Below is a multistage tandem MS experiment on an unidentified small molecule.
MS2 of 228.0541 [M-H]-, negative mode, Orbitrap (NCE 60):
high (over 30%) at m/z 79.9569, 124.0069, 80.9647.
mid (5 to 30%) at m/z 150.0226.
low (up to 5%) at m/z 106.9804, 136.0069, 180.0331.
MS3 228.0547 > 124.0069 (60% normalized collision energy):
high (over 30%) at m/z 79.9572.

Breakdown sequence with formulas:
C6H14NO6S- -(C4H8O3)-> C2H6NO3S-
Formula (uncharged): C6H15NO6S
Any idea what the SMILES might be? C(O)C(CO)(CO)NCCS(=O)(=O)O
Can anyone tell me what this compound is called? TES
